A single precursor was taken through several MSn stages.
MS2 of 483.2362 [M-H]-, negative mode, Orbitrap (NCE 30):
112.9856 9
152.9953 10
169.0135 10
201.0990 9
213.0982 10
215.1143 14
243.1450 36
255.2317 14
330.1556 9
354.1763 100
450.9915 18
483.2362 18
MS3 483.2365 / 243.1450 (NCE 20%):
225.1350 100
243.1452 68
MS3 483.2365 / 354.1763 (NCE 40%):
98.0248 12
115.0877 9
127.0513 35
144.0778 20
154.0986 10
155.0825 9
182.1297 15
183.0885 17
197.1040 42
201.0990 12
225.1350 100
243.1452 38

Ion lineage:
C24H31N6O5-, minus C9H7N gives C15H24N5O5-
Formula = C24H32N6O5
Class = Amino acids, peptides, and analogues
Smiles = CC1NC(=O)CNC(=O)C(C(C)C)NC(=O)C(C)NC(=O)C(Cc2c[nH]c3ccccc23)NC1=O
Name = 9-(1H-indol-3-ylmethyl)-6,12-dimethyl-3-propan-2-yl-1,4,7,10,13-pentazacyclopentadecane-2,5,8,11,14-pentone
